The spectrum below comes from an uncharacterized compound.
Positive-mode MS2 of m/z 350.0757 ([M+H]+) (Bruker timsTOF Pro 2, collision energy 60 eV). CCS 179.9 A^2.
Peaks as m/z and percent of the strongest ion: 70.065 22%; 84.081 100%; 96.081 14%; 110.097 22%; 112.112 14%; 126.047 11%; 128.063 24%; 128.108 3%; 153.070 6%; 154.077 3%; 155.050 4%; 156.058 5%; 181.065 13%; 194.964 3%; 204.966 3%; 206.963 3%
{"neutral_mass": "349.0677", "diagnostic_ions": "70.065 = pyrrolinium (proline/pyrrolidine immonium)", "formula": "C17H20BrNO2", "smiles": "OC(COc1ccc2cc(Br)ccc2c1)CN1CCCC1", "name": "1-[(6-bromonaphthalen-2-yl)oxy]-3-(pyrrolidin-1-yl)propan-2-ol"}
